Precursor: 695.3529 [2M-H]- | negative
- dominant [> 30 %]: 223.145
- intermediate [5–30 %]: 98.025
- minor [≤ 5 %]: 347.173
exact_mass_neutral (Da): 348.1798. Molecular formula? C17H24N4O4. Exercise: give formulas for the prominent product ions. 223.145 C12H19N2O2-; 98.025 C4H4NO2-. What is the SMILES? CC1CCC(N2CC(C(=O)Nc3ccn(CC(=O)O)n3)CC2=O)CC1. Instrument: Bruker timsTOF Pro 2. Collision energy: 60 eV. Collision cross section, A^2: 262.7.
